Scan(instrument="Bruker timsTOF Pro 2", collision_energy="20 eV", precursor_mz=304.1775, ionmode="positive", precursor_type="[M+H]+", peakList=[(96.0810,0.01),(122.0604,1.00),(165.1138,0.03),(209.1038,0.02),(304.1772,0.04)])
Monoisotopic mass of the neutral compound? 303.1695
What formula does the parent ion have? C15H22N5O2+
What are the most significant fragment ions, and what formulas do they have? 122.0604 C7H8NO+
Note: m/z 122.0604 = C7H8NO+
What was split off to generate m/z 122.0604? C8H14N4O
Formula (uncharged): C15H21N5O2
RDB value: 8
Which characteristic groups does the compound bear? amide; alcohol; piperidine
Can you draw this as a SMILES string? Cc1ccc(C(=O)N2CCCC(O)(Cn3ccnn3)C2)n1C
Library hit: 1-(1,5-dimethyl-1H-pyrrole-2-carbonyl)-3-[(1H-1,2,3-triazol-1-yl)methyl]piperidin-3-ol
